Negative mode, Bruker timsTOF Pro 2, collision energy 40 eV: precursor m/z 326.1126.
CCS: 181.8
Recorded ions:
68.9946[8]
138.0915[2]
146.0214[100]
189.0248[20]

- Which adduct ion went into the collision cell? [M-H]-
- Monoisotopic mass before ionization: 327.1195
- Molecular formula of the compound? C15H16F3N3O2
- Peak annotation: 146.0214 C6H3F3N-, 68.9946 CF3-
- Determine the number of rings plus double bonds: 8
- Can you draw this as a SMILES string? Cc1onc(C)c1C(C)(C)NC(=O)c1ccc(C(F)(F)F)nc1
- Which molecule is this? N-[2-(3,5-dimethyl-1,2-oxazol-4-yl)propan-2-yl]-6-(trifluoromethyl)pyridine-3-carboxamide
